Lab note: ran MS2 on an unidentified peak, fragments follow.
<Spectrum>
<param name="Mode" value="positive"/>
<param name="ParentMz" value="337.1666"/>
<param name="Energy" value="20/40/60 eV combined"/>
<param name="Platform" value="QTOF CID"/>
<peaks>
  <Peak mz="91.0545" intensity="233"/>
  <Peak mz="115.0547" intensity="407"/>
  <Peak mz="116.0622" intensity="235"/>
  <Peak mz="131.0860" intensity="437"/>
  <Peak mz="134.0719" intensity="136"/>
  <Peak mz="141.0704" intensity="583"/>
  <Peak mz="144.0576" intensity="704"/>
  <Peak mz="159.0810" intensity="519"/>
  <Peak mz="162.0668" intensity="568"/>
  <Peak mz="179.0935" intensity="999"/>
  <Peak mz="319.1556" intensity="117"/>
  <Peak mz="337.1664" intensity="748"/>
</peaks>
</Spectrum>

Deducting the [M+H]+ adduct from the precursor gives 337.1666 - 1.0073 = 336.1593 Da.
Of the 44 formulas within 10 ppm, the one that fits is C19H20N4O2 (+2.1 ppm, RDBE 12).
Taking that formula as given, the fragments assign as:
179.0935 C8H11N4O+, loss of C11H10O
162.0668 C8H8N3O+, loss of C11H13NO
159.0810 C11H11O+, loss of C8H10N4O
144.0576 C8H6N3+, loss of C11H15NO2
141.0704 C11H9+, loss of C8H12N4O2
131.0860 C10H11+, loss of C9H10N4O2
116.0622 C9H8+, loss of C10H13N4O2
115.0547 C9H7+, loss of C10H14N4O2
91.0545 C7H7+, loss of C12H14N4O2; benzyl/tropylium
Q: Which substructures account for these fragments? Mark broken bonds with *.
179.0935 *NCCc1nnc(-c2ccco2)[nH]1
162.0668 *CCc1nnc(-c2ccco2)[nH]1
159.0810 *C(=O)C1CC1c1ccccc1C
131.0860 *C1CC1c1ccccc1C
Taken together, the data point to N-{2-[5-(furan-2-yl)-4H-1,2,4-triazol-3-yl]ethyl}-2-(2-methylphenyl)cyclopropane-1-carboxamide (C19H20N4O2; Cc1ccccc1C1CC1C(=O)NCCc1nnc(-c2ccco2)[nH]1).
